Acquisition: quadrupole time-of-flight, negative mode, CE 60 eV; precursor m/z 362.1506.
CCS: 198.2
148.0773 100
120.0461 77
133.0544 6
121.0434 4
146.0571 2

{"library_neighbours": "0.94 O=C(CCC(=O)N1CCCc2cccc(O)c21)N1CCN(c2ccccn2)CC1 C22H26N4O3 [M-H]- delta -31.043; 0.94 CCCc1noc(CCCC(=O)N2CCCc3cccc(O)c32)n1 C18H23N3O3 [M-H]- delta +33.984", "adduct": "[M-H]-", "candidate_formulas": "C21H21N3O3 (-1.1 ppm), C16H24F3N3OS (-3.7 ppm), C11H22ClF4N7 (+4.8 ppm), C15H29Cl2F2NO2 (+9.7 ppm); 69 CHNOPSFCl formulas within 10 ppm", "formula": "C21H21N3O3", "fragments": "148.0773 C9H10NO-, 133.0544 C8H7NO-, 120.0461 C7H6NO-", "smiles": "O=C(CCCc1nnc(-c2ccccc2)o1)N1CCCc2cccc(O)c21"}
